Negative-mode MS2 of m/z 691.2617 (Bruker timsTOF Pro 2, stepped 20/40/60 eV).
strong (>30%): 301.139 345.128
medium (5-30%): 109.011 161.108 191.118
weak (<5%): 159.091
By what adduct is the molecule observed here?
[2M-H]-
Provide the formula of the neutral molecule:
C18H22N2O3S
Give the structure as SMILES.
C1CN(c2ccccc2OC)CCN1Cc1cc(C(=O)O)sc1C
